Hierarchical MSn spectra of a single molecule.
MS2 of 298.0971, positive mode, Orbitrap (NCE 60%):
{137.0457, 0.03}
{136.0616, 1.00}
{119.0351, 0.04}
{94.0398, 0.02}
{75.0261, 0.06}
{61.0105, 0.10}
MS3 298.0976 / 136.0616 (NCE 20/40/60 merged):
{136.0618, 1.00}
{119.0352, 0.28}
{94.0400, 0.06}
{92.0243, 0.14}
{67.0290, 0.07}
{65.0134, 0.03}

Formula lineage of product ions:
C11H16N5O3S+, minus C6H10O3S gives C5H6N5+
Which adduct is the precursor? [M+H]+
Which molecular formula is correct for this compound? C11H15N5O3S
Biosynthetic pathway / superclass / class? Carbohydrates / Nucleosides
Give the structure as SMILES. CSCC1OC(n2cnc3c(N)ncnc32)C(O)C1O
What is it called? 2-(6-aminopurin-9-yl)-5-(methylsulfanylmethyl)oxolane-3,4-diol
Which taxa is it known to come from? Homo sapiens, Ephedra distachya, Arabidopsis thaliana
